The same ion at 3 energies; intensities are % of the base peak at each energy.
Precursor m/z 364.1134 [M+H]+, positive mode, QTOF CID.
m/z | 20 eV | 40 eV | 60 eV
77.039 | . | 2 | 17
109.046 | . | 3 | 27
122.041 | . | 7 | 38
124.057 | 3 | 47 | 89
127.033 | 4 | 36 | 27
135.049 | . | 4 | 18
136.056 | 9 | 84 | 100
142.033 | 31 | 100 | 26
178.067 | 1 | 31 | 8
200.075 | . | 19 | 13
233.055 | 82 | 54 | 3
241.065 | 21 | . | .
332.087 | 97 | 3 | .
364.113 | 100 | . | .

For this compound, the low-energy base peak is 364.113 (C17H19FN3O3S+) and the high-energy base peak is 136.056 (C8H7FN+).
fragments: 332.087 C16H15FN3O2S+; 178.067 C10H9FNO+; 136.056 C8H7FN+; 124.057 C7H7FN+; 122.041 C7H5FN+; 109.046 C7H6F+
formula: C17H18FN3O3S
smiles: COCc1nc(CNC(=O)C2CC(=O)N(c3ccccc3F)C2)cs1
